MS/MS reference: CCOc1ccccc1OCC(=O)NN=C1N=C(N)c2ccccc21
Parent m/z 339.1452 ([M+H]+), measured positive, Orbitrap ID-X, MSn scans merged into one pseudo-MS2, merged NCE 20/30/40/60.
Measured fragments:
75.0228[12] C6H3+, 90.0337[17], 95.0490[15] C6H7O+, 104.0493[17] C7H6N+, 117.0446[19] C7H5N2+, 118.0524[20] C7H6N2+, 129.0446[70] C8H5N2+, 130.0398[19], 132.0681[11] C8H8N2+, 144.0555[45] C8H6N3+, 145.0633[73] C8H7N3+, 146.0711[30] C8H8N3+, 158.0712[55] C9H8N3+, 159.0790[48] C9H9N3+, 160.0743[20] C8H8N4+, 161.0821[70] C8H9N4+, 173.0821[100] C9H9N4+, 201.0770[20] C10H9N4O+, 202.0849[11] C10H10N4O+, 339.1448[95] C18H19N4O3+
